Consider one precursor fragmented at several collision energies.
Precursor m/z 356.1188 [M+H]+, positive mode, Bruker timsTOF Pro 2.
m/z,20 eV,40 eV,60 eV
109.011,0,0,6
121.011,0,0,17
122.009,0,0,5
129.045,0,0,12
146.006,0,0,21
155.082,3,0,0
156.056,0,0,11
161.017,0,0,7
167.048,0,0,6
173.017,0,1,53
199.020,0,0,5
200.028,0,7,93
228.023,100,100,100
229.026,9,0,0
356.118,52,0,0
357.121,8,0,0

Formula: C17H17N5O2S
Smiles: NC(=O)CC1CCN(C(=O)c2cnn3c(-c4cccs4)ccnc23)C1
Name: 2-{1-[7-(thiophen-2-yl)pyrazolo[1,5-a]pyrimidine-3-carbonyl]pyrrolidin-3-yl}acetamide
